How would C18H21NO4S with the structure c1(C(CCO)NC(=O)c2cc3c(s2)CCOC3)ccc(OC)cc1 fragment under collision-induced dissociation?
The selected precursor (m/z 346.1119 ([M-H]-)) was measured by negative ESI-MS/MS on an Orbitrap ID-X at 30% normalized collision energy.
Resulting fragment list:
+ (up to 5%): 183.0117. ++ (5 to 30%): 43.0185 [C2H3O-] 41.0028 [C2HO-] 346.1115 [C18H20NO4S-] 109.0114 [C6H5S-] 148.0762 [C9H10NO-] 176.0711 [C10H10NO2-] 206.0816 [C11H12NO3-]. +++ (over 30%): 41.9981 [CNO-] 139.0218 [C7H7OS-] 44.0137 [CH2NO-].
